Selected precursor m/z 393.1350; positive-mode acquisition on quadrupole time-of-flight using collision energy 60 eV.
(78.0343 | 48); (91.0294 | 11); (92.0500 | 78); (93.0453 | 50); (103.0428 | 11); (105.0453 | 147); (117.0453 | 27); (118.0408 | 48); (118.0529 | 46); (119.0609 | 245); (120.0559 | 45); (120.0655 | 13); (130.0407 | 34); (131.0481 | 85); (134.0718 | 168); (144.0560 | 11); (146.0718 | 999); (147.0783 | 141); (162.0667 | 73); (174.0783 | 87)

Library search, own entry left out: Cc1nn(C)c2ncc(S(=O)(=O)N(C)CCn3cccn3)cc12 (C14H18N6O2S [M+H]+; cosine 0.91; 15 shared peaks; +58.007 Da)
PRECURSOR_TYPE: [M+H]+
Empirical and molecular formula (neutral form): C16H20N6O4S
Which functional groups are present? methoxy, sulfonamide, pyridine, pyrrolidine, pyrazole
Structure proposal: COC1CC(c2nc(C)no2)N(S(=O)(=O)c2cnc3c(c2)c(C)nn3C)C1
